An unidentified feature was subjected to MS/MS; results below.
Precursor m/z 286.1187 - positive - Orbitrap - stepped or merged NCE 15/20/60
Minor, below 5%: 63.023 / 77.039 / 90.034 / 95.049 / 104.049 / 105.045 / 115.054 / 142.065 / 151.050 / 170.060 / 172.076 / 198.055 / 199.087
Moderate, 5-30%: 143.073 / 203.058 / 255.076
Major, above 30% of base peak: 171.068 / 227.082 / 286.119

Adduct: [M+H]+. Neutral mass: 285.1113. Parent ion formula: C15H16N3O3+. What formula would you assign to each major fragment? 255.076 C14H11N2O3+, 227.082 C13H11N2O2+, 171.068 C11H9NO+. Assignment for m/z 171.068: C11H9NO+. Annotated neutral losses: CH5N (methylamine) to 255.076. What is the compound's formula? C15H15N3O3. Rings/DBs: 10. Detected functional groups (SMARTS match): amide; benzene ring; pyridine. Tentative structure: CNC(=O)CNC(=O)c1ccnc(Oc2ccccc2)c1.
